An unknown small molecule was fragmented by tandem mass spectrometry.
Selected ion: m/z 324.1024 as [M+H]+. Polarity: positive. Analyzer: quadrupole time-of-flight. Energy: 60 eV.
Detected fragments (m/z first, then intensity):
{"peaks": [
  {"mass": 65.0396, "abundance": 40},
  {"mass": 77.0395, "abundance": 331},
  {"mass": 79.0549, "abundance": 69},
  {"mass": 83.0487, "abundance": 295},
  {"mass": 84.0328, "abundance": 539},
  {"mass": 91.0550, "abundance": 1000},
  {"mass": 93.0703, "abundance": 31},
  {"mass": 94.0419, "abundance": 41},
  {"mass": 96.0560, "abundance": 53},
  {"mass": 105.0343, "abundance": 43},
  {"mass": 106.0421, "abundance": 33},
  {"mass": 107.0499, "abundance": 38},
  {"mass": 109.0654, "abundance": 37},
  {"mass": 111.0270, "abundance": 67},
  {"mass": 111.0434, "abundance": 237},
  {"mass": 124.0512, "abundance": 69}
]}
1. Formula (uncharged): C14H17N3O4S
2. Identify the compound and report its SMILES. CCOc1cncc(NS(=O)(=O)c2cc(C)ccc2OC)n1
3. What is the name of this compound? N-(6-ethoxypyrazin-2-yl)-2-methoxy-5-methylbenzene-1-sulfonamide
